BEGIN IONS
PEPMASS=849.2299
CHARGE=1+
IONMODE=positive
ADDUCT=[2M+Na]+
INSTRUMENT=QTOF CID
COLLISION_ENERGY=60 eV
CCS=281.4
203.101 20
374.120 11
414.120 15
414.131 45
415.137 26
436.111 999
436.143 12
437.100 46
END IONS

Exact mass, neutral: 413.1212. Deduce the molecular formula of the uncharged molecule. C19H14F3N7O. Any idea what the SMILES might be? Cc1ccccc1-n1ncc(C(=O)Nc2ccc(-n3nccn3)nc2)c1C(F)(F)F. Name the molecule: 1-(2-methylphenyl)-N-[6-(2H-1,2,3-triazol-2-yl)pyridin-3-yl]-5-(trifluoromethyl)-1H-pyrazole-4-carboxamide.
